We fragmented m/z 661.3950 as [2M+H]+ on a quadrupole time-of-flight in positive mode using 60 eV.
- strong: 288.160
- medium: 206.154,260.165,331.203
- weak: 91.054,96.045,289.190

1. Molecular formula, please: C19H26N2O3
2. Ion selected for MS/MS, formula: C38H53N4O6+
3. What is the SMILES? CN1CC(C(=O)N2CCC(OCCCc3ccccc3)C2)CC1=O
